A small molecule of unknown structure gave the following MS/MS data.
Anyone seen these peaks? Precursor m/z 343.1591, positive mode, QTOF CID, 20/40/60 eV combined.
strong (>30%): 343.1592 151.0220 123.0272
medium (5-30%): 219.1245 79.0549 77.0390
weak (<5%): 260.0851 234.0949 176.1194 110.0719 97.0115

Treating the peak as [M+H]+ leaves a neutral of 343.1591 - 1.0073 = 342.1518 Da.
Mass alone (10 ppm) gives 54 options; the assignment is C18H22N4OS, error +1.1 ppm, RDBE 10.
Going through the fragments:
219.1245 C11H15N4O+, loss of C7H8S
151.0220 C8H7OS+, loss of C10H16N4
123.0272 C7H7S+, loss of C11H16N4O
110.0719 C5H8N3+, loss of C13H15NOS
The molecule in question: N-[1-(3-cyclopropylthiophene-2-carbonyl)piperidin-4-yl]-6-methylpyridazin-3-amine (C18H22N4OS), SMILES Cc1ccc(NC2CCN(C(=O)c3sccc3C3CC3)CC2)nn1.
